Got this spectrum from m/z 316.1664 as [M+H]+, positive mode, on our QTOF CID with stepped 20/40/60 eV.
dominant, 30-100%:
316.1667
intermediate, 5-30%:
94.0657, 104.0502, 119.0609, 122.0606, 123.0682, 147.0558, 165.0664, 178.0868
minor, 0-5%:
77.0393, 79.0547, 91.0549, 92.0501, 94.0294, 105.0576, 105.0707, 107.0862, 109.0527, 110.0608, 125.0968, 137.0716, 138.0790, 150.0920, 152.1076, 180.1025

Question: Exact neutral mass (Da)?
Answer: 315.1583
Question: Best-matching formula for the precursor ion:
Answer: C17H22N3O3+
Question: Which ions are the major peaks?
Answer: 165.0664 C8H9N2O2+; 123.0682 C7H9NO+; 94.0657 C6H8N+
Question: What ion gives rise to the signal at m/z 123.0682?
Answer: C7H9NO+
Question: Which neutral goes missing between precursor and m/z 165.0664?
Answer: C9H13NO
Question: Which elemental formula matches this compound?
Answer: C17H21N3O3
Question: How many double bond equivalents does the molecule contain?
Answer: 9
Question: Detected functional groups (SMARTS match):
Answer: amide; pyridine
Question: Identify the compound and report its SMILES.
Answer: Cc1cc(CNC(=O)c2noc3c2CC(C)(C)CC3)cc(=O)[nH]1
